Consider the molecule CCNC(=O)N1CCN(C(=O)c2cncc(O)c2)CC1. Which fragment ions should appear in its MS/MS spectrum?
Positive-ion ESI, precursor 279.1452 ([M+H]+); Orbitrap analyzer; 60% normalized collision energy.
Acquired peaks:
peak_mz RA assignment
94.0283 100 C5H4NO+
122.0232 85 C6H4NO2+
112.0388 67
124.0388 10 C6H6NO2+
85.0756 5 C4H9N2+
165.0655 4 C8H9N2O2+
135.0549 4 C7H7N2O+
56.0492 3 C3H6N+
44.0129 3 CH2NO+
96.0440 3 C5H6NO+
87.0913 2 C4H11N2+
